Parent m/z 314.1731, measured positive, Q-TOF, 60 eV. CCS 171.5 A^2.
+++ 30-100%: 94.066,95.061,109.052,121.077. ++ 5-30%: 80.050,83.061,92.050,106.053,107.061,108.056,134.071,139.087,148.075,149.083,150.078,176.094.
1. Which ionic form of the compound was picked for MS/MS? [M+H]+
2. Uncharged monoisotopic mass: 313.1651
3. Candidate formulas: C13H28ClNO5 (+0.7 ppm), C12H20FN7O2 (-1.4 ppm), C15H19N7O (+2.3 ppm); 30 CHNOPSFCl formulas within 10 ppm
4. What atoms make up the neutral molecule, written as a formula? C15H19N7O
5. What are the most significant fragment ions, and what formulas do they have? 121.077 C7H9N2+, 95.061 C5H7N2+, 94.066 C6H8N+
6. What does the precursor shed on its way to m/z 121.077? C8H11N5O
7. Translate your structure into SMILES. Cc1cnn(CC2CN(c3cc(C)nc4ncnn34)CCO2)c1
